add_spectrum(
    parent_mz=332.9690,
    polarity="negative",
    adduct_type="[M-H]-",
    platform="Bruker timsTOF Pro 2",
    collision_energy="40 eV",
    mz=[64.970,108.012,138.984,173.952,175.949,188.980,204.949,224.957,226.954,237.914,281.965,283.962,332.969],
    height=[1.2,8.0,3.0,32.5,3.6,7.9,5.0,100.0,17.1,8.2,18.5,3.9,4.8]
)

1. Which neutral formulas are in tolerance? C8H2ClF3N8S (-0.3 ppm), C11H3F4N2O4P (-1.1 ppm), C9H10Cl2F2N2O3S (+1.7 ppm), C12H6ClF3N2O2S (-8.3 ppm); 101 CHNOPSFCl formulas within 10 ppm
2. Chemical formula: C9H10Cl2F2N2O3S
3. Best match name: {[3,5-dichloro-4-(difluoromethoxy)phenyl]sulfamoyl}dimethylamine
4. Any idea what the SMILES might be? CN(C)S(=O)(=O)Nc1cc(Cl)c(OC(F)F)c(Cl)c1
